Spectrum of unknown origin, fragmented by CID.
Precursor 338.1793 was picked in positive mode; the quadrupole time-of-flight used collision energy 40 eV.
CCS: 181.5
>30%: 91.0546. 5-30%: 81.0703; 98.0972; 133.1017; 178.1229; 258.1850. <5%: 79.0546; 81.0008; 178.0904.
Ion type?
[M+H]+
Write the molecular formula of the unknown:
C18H27NO3S
Top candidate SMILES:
c1ccccc1C(CCC)C(=O)NC1CCCC(S(C)(=O)=O)C1
Record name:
N-(3-methanesulfonylcyclohexyl)-2-phenylpentanamide
